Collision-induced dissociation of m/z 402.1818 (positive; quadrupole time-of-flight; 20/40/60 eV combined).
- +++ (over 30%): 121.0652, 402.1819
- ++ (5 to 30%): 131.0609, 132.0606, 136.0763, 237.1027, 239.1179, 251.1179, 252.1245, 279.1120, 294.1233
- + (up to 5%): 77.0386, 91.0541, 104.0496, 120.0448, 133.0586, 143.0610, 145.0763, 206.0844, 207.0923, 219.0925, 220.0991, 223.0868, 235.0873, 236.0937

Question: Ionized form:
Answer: [M+H]+
Question: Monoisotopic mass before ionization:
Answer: 401.1739
Question: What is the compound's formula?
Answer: C24H23N3O3
Question: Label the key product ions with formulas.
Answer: 251.1179 C16H15N2O+, 237.1027 C15H13N2O+, 121.0652 C8H9O+
Question: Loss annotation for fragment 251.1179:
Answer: C8H9NO2
Question: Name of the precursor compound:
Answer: N-(2-methoxyphenyl)-2-{2-[(4-methoxyphenyl)methyl]-1H-1,3-benzodiazol-1-yl}acetamide
Question: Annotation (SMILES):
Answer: COc1ccc(Cc2nc3ccccc3n2CC(=O)Nc2ccccc2OC)cc1
